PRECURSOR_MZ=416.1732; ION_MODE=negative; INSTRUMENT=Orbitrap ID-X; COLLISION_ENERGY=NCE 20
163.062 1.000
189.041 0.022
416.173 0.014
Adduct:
[M-H]-
Neutral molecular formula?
C23H23N5O3
Major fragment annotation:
163.062 C7H7N4O-
RDBE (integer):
15
Structure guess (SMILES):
COc1ccc(C(NC(=O)NCc2nc(-c3ccco3)n[nH]2)c2ccc(C)cc2)cc1
